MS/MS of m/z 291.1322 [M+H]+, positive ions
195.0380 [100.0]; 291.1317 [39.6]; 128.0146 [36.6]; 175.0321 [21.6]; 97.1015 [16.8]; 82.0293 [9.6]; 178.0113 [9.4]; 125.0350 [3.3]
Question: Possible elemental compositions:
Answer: C9H19N6O3P (-2.4 ppm), C13H17F3N2O2 (+2.5 ppm), C11H22F3O3P (-3.2 ppm); 26 CHNOPSFCl formulas within 10 ppm
Question: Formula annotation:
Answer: C13H17F3N2O2
Question: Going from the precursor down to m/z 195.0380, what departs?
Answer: C7H12
Question: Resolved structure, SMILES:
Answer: Cc1noc(C(F)(F)F)c1C(=O)NC1CCC(C)CC1
Question: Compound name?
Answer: 3-methyl-N-(4-methylcyclohexyl)-5-(trifluoromethyl)-1,2-oxazole-4-carboxamide
Question: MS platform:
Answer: Bruker timsTOF Pro 2
Question: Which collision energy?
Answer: 20/40/60 eV combined
Question: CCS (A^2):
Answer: 160.9
